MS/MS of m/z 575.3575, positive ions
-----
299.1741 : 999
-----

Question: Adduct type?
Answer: [2M+Na]+
Question: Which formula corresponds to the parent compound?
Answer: C16H24N2O2
Question: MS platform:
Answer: Bruker timsTOF Pro 2
Question: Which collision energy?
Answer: 20 eV
Question: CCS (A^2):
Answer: 256.4
